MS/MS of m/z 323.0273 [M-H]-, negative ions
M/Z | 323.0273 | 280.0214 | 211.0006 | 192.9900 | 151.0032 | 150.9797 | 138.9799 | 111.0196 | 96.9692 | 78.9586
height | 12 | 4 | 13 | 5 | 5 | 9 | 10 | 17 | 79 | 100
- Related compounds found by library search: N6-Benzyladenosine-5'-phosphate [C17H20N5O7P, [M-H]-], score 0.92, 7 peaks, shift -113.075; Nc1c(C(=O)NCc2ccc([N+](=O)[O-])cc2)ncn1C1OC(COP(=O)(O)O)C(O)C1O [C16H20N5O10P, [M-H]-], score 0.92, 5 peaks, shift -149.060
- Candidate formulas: C8H16F3N2O2PS2 (+0.9 ppm), C11H20Cl2F2S2 (-1.8 ppm), C12H4N8O4 (-3.0 ppm), C9H13N2O9P (-4.0 ppm), C12H10ClFN6S (-4.5 ppm); 56 CHNOPSFCl formulas within 5 ppm
- MolecularFormula: C9H13N2O9P
- Which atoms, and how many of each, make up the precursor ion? C9H12N2O9P-
- Give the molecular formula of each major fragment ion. 211.0006 C5H8O7P-; 138.9799 C2H4O5P-; 111.0196 C4H3N2O2-; 96.9692 H2O4P-; 78.9586 O3P-
- Which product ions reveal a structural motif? 96.9692 = dihydrogen phosphate; 78.9586 = metaphosphate
- Can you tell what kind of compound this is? Nucleosides, nucleotides, and analogues > Pyrimidine nucleotides > Pyrimidine ribonucleotides
- NP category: Carbohydrates; Nucleosides; Pyrimidine nucleos(t)ides
- Functional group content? alcohol; phosphate; pyrimidine
- Please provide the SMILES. O=c1ccn(C2OC(COP(=O)(O)O)C(O)C2O)c(=O)[nH]1
- Compound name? Uridine 5'-monophosphate
- Natural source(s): Homo sapiens, Caenorhabditis elegans, among others
- Instrument: Orbitrap ID-X
- Which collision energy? NCE 30%
